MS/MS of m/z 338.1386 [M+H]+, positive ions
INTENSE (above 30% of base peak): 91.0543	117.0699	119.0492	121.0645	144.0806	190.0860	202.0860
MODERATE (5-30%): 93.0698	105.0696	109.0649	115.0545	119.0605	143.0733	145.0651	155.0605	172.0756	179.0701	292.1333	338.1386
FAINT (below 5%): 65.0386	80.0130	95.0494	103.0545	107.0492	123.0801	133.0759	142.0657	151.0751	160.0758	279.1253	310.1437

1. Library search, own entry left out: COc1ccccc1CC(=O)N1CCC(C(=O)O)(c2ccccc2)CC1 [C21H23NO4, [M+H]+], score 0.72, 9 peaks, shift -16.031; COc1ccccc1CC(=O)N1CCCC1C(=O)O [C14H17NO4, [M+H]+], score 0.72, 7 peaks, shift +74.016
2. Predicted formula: C20H19NO4
3. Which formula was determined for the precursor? C20H20NO4+
4. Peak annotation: 202.0860 C12H12NO2+; 190.0860 C11H12NO2+; 144.0806 C10H10N+; 121.0645 C8H9O+; 119.0492 C8H7O+; 109.0649 C7H9O+; 93.0698 C7H9+; 91.0543 C7H7+
5. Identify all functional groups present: ester; benzene ring
6. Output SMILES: O(Cc1cc(-c2ccc(C)cc2)on1)C(=O)COc1ccccc1C
7. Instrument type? Orbitrap ID-X
8. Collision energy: stepped or merged NCE 20/30/60
